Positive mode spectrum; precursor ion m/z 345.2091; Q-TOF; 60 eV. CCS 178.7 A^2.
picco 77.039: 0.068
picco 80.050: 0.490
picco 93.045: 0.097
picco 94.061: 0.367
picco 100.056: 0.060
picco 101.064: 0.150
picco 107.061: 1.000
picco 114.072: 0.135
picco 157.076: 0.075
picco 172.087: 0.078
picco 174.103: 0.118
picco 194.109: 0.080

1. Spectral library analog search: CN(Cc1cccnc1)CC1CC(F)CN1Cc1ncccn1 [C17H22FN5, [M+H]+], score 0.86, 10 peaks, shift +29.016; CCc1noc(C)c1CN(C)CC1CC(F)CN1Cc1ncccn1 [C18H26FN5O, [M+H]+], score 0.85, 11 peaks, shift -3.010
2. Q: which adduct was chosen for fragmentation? [M+H]+
3. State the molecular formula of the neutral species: C19H25FN4O
4. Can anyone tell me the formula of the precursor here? C19H26FN4O+
5. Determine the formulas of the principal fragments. 114.072 C6H9FN+, 107.061 C6H7N2+, 101.064 C5H8FN+
6. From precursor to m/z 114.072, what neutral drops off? C13H17N3O
7. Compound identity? {4-[({[(2S,4S)-4-fluoro-1-[(pyrimidin-2-yl)methyl]pyrrolidin-2-yl]methyl}(methyl)amino)methyl]phenyl}methanol
8. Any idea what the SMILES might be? C1(F)CC(CN(C)Cc2ccc(CO)cc2)N(Cc2ncccn2)C1
